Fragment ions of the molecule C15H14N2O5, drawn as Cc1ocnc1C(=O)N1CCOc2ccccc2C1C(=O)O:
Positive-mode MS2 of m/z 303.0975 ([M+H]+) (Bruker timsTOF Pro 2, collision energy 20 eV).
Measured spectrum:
110.025/13  133.029/2  148.076/7  153.067/57  257.093/100
CCS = 162.6
